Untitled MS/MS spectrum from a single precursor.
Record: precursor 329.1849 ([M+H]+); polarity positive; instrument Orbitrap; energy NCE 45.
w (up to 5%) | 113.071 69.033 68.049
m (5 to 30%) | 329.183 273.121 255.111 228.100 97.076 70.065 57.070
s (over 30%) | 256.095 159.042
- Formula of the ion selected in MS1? C19H25N2O3+
- Annotate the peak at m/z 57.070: C4H9+
- Single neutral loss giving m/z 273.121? C4H8
- Formula: C19H24N2O3
- Which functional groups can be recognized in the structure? amide, imide, benzene ring
- In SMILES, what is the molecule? C1CCCC1NC(=O)CCCCCN1C(=O)c2ccccc2C1=O
